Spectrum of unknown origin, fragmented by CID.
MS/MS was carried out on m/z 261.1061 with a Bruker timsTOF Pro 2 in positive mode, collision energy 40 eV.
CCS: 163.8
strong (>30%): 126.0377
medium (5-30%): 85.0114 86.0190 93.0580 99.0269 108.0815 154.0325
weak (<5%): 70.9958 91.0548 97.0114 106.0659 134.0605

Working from [M+H]+: M = 261.1061 - 1.0073 = 260.0988 Da.
formula_candidates=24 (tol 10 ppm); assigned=C14H16N2OS; error=+1.9 ppm; rdbe=8
Peak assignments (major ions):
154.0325 C7H8NOS+, loss of C7H9N
126.0377 C6H8NS+, loss of C8H9NO
108.0815 C7H10N+, loss of C7H7NOS
106.0659 C7H8N+, loss of C7H9NOS
93.0580 C6H7N+, loss of C8H10NOS
Matched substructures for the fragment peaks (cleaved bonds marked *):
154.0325 *C(=O)Cc1nc(CC)cs1
126.0377 *Cc1nc(CC)cs1
108.0815 *Nc1ccc(C)cc1
106.0659 *Nc1ccc(C)cc1
What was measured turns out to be c1cc(NC(=O)Cc2nc(CC)cs2)ccc1C, i.e. C14H16N2OS.
